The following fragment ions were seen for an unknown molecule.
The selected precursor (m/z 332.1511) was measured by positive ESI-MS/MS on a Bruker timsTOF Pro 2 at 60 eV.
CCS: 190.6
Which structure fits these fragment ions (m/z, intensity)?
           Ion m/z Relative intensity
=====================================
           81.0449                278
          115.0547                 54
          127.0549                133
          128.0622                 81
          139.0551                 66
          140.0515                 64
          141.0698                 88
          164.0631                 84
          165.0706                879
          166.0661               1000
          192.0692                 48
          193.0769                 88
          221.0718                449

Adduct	[M+H]+
Formula	C19H17N5O
Name	N-[(1H-imidazol-4-yl)methyl]-N-methyl-5-(naphthalen-2-yl)-1H-pyrazole-3-carboxamide
Smiles	CN(Cc1c[nH]cn1)C(=O)c1cc(-c2ccc3ccccc3c2)[nH]n1
